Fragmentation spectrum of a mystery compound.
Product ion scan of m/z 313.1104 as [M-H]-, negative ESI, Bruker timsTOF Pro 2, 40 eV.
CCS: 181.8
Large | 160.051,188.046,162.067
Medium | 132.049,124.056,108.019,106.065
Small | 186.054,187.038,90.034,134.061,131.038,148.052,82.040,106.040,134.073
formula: C16H15FN4O2
smiles: Cc1cc(F)ccc1NC(=O)Cc1c(C)[nH]c2ccnn2c1=O
name: N-(4-fluoro-2-methylphenyl)-2-{5-methyl-7-oxo-4H,7H-pyrazolo[1,5-a]pyrimidin-6-yl}acetamide
